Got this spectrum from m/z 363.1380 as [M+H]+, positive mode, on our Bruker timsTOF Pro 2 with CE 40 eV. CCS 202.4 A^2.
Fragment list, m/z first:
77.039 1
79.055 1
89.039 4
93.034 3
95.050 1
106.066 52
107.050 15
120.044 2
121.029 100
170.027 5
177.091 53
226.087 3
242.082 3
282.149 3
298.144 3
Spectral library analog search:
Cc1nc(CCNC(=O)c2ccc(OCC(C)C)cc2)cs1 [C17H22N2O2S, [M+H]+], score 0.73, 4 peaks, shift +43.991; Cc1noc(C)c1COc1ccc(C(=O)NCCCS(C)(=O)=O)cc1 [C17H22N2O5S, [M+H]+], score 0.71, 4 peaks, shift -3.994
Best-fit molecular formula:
C18H22N2O4S
Total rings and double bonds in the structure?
9
Propose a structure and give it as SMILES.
CC(C)COc1ccc(C(=O)NCc2ccc(S(N)(=O)=O)cc2)cc1
